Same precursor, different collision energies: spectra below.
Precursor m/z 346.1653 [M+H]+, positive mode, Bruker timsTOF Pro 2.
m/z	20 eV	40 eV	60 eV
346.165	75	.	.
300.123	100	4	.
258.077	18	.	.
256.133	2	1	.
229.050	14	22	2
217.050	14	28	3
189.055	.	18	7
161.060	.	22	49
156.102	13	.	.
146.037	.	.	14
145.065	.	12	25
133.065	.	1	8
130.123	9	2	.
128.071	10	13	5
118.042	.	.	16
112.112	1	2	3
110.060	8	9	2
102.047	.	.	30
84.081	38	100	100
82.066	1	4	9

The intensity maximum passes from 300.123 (C17H18NO4+) at low energy to 84.081 (C5H10N+) at high energy.
- Assigned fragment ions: 300.123 C17H18NO4+, 258.077 C14H12NO4+, 229.050 C13H9O4+, 217.050 C12H9O4+, 189.055 C11H9O3+, 161.060 C10H9O2+, 156.102 C8H14NO2+, 146.037 C9H6O2+
- Predicted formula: C19H23NO5
- Annotated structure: CCOC1CCCN(C(=O)Cc2cc(=O)oc3cc(OC)ccc23)C1
